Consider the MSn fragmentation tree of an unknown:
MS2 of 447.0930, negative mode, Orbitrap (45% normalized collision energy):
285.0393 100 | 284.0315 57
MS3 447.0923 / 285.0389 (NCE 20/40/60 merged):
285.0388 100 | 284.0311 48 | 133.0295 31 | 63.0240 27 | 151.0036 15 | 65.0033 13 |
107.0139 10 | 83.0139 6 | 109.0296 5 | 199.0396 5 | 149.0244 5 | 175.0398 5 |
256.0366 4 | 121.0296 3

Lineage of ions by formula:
C21H19O11-, minus C6H10O5 gives C15H9O6-
Precursor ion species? [M-H]-. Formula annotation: C21H20O11. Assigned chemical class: Flavonoid glycosides. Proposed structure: O=c1cc(-c2ccc(O)c(O)c2)oc2cc(OC3OC(CO)C(O)C(O)C3O)cc(O)c12. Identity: Cynaroside. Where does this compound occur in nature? Cynara cardunculus, Olea europaea, Daucus carota and 391 more.
